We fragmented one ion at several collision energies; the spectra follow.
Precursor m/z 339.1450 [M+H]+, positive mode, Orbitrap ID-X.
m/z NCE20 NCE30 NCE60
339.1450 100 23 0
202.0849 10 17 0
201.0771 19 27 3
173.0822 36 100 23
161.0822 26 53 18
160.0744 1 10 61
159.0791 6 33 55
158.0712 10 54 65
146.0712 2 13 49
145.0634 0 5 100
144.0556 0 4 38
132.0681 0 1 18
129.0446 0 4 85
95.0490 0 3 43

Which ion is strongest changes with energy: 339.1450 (C18H19N4O3+) at the low end, 145.0634 (C8H7N3+) at the high end.
1. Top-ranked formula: C18H18N4O3
2. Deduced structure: CCOc1ccccc1OCC(=O)NN=C1N=C(N)c2ccccc21
